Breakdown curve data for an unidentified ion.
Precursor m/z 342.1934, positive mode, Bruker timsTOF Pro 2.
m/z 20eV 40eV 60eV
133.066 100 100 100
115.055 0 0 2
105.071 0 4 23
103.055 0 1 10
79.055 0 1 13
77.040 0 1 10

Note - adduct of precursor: [M+H]+
Give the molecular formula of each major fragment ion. 133.066 C9H9O+, 105.071 C8H9+, 79.055 C6H7+
Neutral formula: C18H23N5O2
Propose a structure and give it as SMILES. O=C(CCn1cncn1)N1CCN(Cc2ccc3c(c2)CCO3)CC1
